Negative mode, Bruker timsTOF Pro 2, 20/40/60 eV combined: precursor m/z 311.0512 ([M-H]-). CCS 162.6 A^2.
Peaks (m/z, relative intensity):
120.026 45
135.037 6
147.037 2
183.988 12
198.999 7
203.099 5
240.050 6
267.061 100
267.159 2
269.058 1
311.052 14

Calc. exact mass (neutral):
312.0580
Precursor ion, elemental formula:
C13H12FN2O4S-
MS2 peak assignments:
267.061 C12H12FN2O2S-; 183.988 C7H3FNO2S-; 120.026 C7H3FN-
Propose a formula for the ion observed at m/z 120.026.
C7H3FN-
NEUTRAL_LOSSES:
CO2 (carbon dioxide) to 267.061
Deduce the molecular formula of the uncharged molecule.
C13H13FN2O4S
What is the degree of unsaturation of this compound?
8
Identify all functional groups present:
carboxylic acid, nitrile, sulfonamide, benzene ring, pyrrolidine, aryl fluoride
Putative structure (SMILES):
CC1(C(=O)O)CCN(S(=O)(=O)c2ccc(F)cc2C#N)C1
